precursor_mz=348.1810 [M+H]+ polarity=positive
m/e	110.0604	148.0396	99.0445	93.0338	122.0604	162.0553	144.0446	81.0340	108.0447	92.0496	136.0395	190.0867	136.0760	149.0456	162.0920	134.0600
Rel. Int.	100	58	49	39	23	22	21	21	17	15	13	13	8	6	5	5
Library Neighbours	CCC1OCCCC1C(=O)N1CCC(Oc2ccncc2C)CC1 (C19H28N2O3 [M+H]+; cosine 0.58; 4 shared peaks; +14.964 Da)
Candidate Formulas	C19H25NO5 (+1.3 ppm), C20H26FNOS (+5.2 ppm), C11H28Cl2FN7 (-8.7 ppm); 41 CHNOPSFCl formulas within 10 ppm
Formula	C19H25NO5
Smiles	O=C(O)C1(C(=O)Nc2cccc(OC3CCCCC3)c2)CCOCC1
Instrument	Bruker timsTOF Pro 2
Collision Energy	60 eV
Ccs	192.2
